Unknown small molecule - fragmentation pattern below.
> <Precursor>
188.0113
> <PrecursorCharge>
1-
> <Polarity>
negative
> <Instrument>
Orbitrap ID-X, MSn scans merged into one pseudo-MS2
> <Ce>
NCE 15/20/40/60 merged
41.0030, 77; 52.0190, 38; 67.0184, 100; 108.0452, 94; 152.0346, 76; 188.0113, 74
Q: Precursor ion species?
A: [M-H]-
Q: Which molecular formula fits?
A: C7H8ClNO3
Q: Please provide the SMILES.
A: Cc1noc(Cl)c1CCC(=O)O
